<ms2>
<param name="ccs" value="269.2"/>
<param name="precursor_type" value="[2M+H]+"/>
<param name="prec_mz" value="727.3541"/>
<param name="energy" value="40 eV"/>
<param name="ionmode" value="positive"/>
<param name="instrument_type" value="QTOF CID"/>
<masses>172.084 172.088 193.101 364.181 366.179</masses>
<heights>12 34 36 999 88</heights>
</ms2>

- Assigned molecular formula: C17H25N5O2S
- Fragment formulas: 193.101 C7H17N2O2S+, 172.088 C10H10N3+
- Proposed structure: CC(c1ccc(-n2cncn2)cc1)N(C)S(=O)(=O)N1CCCCCC1
